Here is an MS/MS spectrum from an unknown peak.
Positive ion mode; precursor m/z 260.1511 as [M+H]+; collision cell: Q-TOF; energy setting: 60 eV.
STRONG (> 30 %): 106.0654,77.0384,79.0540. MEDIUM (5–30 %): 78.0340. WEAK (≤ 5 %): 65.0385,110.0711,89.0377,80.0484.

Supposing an [M+H]+ ion, M works out to 260.1511 - 1.0073 = 259.1438 Da.
Tolerance 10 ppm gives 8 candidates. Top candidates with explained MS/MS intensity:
C13H17N5O +2.0 ppm, 100%
C10H18FN5O2 -2.4 ppm, 99%
C11H22N3O2P -4.4 ppm, 99%
Equal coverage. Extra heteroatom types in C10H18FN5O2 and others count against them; C13H17N5O stands (+2.0 ppm, RDBE 8).
Explaining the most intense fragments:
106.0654 C7H8N+, loss of C6H10N4O
78.0340 C5H4N+, loss of C8H14N4O
77.0384 C6H5+, loss of C7H13N5O
For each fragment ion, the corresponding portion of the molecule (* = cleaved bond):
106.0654 *Cc1ncccc1C
78.0340 *c1cccnc1*
Assigned: 3-(1-ethyl-1H-pyrazol-4-yl)-1-[(3-methylpyridin-2-yl)methyl]urea / C13H17N5O / CCn1cc(NC(=O)NCc2ncccc2C)cn1
